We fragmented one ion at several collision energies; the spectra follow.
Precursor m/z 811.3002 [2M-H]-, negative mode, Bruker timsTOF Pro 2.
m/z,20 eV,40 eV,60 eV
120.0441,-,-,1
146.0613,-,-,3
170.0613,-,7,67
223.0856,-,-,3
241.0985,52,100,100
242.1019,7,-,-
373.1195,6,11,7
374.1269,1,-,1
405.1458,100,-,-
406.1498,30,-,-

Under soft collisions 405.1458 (C23H21N2O5-) leads; under hard collisions 241.0985 (C14H13N2O2-) leads.
{"fragments": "405.1458 C23H21N2O5-; 373.1195 C22H17N2O4-; 241.0985 C14H13N2O2-; 170.0613 C11H8NO-", "formula": "C23H22N2O5", "name": "methyl 2-(4-hydroxyphenyl)-2-{3-[(naphthalen-2-yl)formamido]propanamido}acetate", "smiles": "C(CNC(=O)c1ccc2ccccc2c1)C(=O)NC(C(=O)OC)c1ccc(O)cc1"}
